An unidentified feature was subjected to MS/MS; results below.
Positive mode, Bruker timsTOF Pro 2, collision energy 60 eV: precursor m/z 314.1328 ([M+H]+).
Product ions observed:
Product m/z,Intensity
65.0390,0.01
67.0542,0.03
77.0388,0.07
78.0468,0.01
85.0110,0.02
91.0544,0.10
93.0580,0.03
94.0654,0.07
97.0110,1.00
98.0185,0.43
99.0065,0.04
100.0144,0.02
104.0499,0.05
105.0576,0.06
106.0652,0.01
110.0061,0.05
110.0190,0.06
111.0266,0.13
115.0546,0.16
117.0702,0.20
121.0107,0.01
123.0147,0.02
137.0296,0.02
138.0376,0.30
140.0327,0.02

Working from [M+H]+: M = 314.1328 - 1.0073 = 313.1255 Da.
36 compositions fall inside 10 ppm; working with C17H19N3OS (+2.0 ppm; RDBE 10).
Fragment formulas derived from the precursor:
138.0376 C7H8NS+, loss of C10H12N2O
117.0702 C9H9+, loss of C8H11N3OS
115.0546 C9H7+, loss of C8H13N3OS
110.0190 C6H6S+, loss of C11H14N3O
110.0061 C5H4NS+, loss of C12H16N2O
91.0544 C7H7+, loss of C10H13N3OS; benzyl/tropylium
77.0388 C6H5+, loss of C11H15N3OS; phenyl
Matched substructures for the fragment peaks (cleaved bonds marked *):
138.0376 *Cc1nc(C2CC2)cs1
117.0702 *C1Cc2ccccc2C1
115.0546 *C1Cc2ccccc2C1
77.0388 *c1ccccc1*
Pretty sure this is O=C(NCc1nc(C2CC2)cs1)NC1Cc2ccccc2C1 - formula checks out as C17H19N3OS.
